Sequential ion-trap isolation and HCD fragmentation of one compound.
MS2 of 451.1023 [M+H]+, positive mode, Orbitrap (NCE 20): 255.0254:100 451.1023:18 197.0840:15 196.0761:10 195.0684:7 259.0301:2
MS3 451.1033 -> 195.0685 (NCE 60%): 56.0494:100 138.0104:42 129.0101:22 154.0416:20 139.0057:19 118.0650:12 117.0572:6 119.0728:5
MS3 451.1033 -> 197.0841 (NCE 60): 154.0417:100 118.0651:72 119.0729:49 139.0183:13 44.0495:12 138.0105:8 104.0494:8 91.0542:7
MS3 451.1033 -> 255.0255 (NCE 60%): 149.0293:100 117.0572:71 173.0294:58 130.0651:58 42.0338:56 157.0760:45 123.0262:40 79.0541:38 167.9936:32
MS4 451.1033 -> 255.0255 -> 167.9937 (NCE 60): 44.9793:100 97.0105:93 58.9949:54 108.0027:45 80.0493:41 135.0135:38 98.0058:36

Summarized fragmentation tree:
C20H24ClN4O2S2+ -(C10H12N2O2S2)-> C10H12ClN2+
C20H24ClN4O2S2+ -(C10H10N2O2S2)-> C10H14ClN2+
C20H24ClN4O2S2+ -(C10H13ClN2)-> C10H11N2O2S2+ -(C3H5NO2)-> C7H6NS2+
FORMULA	C20H23ClN4O2S2
CLASS	Organoheterocyclic compounds > Diazinanes > Piperazines
SMILES	Cc1cc(-c2c(C)sc(C)c2S(=O)(=O)N2CCN(c3cccc(Cl)c3)CC2)n[nH]1
NAME	1-(3-CHLOROPHENYL)-4-{[2,5-DIMETHYL-4-(3-METHYL-1H-PYRAZOL-5-YL)THIOPHEN-3-YL]SULFONYL}PIPERAZINE
